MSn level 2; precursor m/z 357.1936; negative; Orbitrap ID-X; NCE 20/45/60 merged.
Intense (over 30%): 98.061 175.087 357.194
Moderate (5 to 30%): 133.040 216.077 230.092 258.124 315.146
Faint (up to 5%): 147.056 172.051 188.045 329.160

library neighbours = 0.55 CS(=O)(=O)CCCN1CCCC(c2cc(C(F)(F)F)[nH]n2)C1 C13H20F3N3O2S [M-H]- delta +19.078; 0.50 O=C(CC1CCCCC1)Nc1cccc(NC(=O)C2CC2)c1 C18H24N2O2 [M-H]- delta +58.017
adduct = [M-H]-
candidate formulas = C12H26N10OS (-0.8 ppm), C18H34Cl2F2 (+0.9 ppm), C19H26N4O3 (+1.1 ppm), C15H30F3N2O2P (+3.3 ppm), C14H26F4N4O2 (+4.7 ppm); 22 CHNOPSFCl formulas within 5 ppm
formula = C19H26N4O3
smiles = CC(CNC(=O)c1ccc2c(c1)NC(=O)CCN2C)N1CCCCC1=O
